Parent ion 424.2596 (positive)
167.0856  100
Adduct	[M+H]+
Neutral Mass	423.2522
Candidate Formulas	C25H33N3O3 (+0.3 ppm), C13H33F4N9S (+1.8 ppm), C19H39Cl2N5O (-2.0 ppm); 26 CHNOPSFCl formulas within 5 ppm
Formula	C25H33N3O3
Fragments	167.0856 C13H11+
Smiles	CCC(C)C(NC(=O)N1CCN(C(c2ccccc2)c2ccccc2)CC1)C(=O)OC
Instrument	Orbitrap ID-X
Collision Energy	NCE 20
